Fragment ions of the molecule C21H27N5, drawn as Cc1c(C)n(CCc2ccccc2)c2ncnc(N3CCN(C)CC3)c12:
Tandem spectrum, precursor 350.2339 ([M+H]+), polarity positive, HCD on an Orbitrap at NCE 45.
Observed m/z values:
>30%	293.176
5-30%	84.081, 189.113, 202.121
<5%	105.070, 319.191, 350.233
